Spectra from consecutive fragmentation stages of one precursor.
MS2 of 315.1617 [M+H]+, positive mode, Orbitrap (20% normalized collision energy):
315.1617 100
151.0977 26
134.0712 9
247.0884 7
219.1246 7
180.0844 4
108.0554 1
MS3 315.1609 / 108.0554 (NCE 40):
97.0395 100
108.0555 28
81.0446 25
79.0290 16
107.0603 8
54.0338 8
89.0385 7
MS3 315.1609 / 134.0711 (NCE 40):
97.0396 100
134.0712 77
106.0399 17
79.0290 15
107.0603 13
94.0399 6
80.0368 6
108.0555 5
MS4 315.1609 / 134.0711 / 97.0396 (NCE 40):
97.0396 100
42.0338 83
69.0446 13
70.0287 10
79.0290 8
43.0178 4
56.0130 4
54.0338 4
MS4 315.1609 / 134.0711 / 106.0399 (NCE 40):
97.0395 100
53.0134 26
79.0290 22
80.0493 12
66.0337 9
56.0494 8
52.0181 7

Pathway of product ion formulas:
C17H20FN4O+, minus C12H14FNO gives C5H6N3+
C17H20FN4O+, minus C10H12FNO gives C7H8N3+, minus C2H4 gives C5H4N3+
{"formula": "C17H19FN4O", "smiles": "Cc1ccc(CCC(=O)N2CC(Nc3ncccn3)C2)cc1F"}
